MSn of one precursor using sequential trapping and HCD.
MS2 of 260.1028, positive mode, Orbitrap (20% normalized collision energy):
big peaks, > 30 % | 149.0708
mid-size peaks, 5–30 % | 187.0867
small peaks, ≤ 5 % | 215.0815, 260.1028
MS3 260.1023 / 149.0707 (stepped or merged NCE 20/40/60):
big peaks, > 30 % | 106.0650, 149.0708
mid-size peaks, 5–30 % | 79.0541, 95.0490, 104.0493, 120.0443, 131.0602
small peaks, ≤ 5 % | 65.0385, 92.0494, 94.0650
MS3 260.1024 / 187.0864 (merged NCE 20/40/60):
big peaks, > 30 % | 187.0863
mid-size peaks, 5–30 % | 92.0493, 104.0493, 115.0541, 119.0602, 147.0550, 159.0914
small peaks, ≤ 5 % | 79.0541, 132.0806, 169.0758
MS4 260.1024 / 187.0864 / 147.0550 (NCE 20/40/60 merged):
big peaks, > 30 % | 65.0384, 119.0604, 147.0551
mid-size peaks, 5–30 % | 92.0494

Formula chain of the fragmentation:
C13H14N3O3+, minus C5H5NO2 gives C8H9N2O+
C13H14N3O3+, minus C2H3NO2 gives C11H11N2O+, minus C3H4 gives C8H7N2O+
Which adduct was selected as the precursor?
[M+H]+
From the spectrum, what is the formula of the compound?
C13H13N3O3
Resolved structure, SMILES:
Nc1cccc2c1CN(C1CCC(=O)NC1=O)C2=O
What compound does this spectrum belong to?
Lenalidomide
